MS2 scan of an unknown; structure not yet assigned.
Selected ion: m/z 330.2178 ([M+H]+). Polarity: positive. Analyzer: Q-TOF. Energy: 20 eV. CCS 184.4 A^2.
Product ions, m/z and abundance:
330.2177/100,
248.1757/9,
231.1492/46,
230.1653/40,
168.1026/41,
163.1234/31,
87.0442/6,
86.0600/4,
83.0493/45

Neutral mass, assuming [M+H]+: 330.2178 - 1.0073 = 329.2105 Da.
Searched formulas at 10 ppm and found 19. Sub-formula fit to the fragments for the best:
C19H27N3O2 +0.6 ppm, 100%
C17H32NO3P -4.4 ppm, 100%
C12H24FN9O +5.3 ppm, 100%
Tied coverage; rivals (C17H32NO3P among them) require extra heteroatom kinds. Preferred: C19H27N3O2, +0.6 ppm, RDBE 8.
Assign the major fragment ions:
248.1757 C14H22N3O+, loss of C5H6O
231.1492 C14H19N2O+, loss of C5H9NO
230.1653 C14H20N3+, loss of C5H8O2
168.1026 C9H14NO2+, loss of C10H14N2
163.1234 C10H15N2+, loss of C9H13NO2
86.0600 C4H8NO+, loss of C15H20N2O
83.0493 C5H7O+, loss of C14H21N3O
Output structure CC1CC1C(=O)NCCCC(=O)N1CCN(c2ccccc2)CC1, formula C19H27N3O2.
